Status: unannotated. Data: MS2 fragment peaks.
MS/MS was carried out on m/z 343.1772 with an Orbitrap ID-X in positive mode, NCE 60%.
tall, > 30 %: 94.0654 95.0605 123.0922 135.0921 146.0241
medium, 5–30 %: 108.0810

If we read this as [M+H]+, the neutral should be 343.1772 - 1.0073 = 342.1699 Da.
Note: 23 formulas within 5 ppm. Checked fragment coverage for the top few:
C11H22N10OS +0.1 ppm, 100%
C15H23FN4O4 -1.2 ppm, 87%
C18H22N4O3 +2.1 ppm, 100%
C16H27N2O4P -2.7 ppm, 87%
C13H23ClN8O +4.6 ppm, 100%
Equal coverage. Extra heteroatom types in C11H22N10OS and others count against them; C18H22N4O3 stands (+2.1 ppm, RDBE 10).
Fragment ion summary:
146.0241 C8H4NO2+, loss of C10H19N3O
135.0921 C8H11N2+, loss of C10H12N2O3
123.0922 C7H11N2+, loss of C11H12N2O3
95.0605 C5H7N2+, loss of C13H16N2O3
94.0654 C6H8N+, loss of C12H15N3O3
Substructure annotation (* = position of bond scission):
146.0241 *C(=O)Nc1ccc(C(*)=O)cc1
135.0921 *CCC(C*)c1cnn(C)c1
95.0605 *C(*)c1cnn(C)c1
94.0654 *Nc1ccc(*)cc1
The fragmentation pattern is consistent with CCOC(=O)c1ccc(NC(=O)N2CCC(c3cnn(C)c3)C2)cc1, formula C18H22N4O3.
